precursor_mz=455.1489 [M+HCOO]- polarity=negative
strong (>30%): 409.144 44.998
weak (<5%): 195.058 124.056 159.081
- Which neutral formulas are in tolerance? C22H23ClN4O2 (-0.6 ppm), C23H18N6O2 (+3.8 ppm), C10H25F2N6O7P (+4.0 ppm); 84 CHNOPSFCl formulas within 5 ppm
- Give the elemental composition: C22H23ClN4O2
- Tentative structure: c1(Cl)ccccc1C1(C(=O)NCc2cccnc2-n2ccnc2C)CCOCC1
- Which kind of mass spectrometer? Orbitrap ID-X, MSn scans merged into one pseudo-MS2
- Energy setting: merged NCE 15/20/40/60
